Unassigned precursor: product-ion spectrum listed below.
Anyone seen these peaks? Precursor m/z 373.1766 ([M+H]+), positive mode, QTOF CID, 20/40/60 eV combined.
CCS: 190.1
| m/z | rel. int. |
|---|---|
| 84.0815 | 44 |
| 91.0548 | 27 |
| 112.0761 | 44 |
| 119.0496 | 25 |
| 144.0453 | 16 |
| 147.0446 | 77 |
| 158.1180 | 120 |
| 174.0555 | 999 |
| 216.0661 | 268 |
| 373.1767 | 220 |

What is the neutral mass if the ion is [M+H]+? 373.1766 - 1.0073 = 372.1693 Da.
Candidate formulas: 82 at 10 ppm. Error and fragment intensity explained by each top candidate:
C13H24N8O3S +0.3 ppm, 83%
C20H24N2O5 +2.2 ppm, 100%
C18H26F2N2O2S +2.7 ppm, 100%
Candidate C20H24N2O5 preferred (+2.2 ppm, RDBE 10); candidates such as C18H26F2N2O2S achieve the same coverage only with more heteroatom kinds.
Interpreting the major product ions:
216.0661 C12H10NO3+, loss of C8H15NO2
174.0555 C10H8NO2+, loss of C10H17NO3
158.1180 C8H16NO2+, loss of C12H9NO3
147.0446 C9H7O2+, loss of C11H18N2O3
112.0761 C6H10NO+, loss of C14H15NO4
84.0815 C5H10N+, loss of C15H15NO5; tetrahydropyridinium (piperidine type)
The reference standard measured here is ethyl 1-[3-(5-methyl-1,3-dioxo-2,3-dihydro-1H-isoindol-2-yl)propanoyl]piperidine-3-carboxylate, C20H24N2O5, CCOC(=O)C1CCCN(C(=O)CCN2C(=O)c3ccc(C)cc3C2=O)C1.
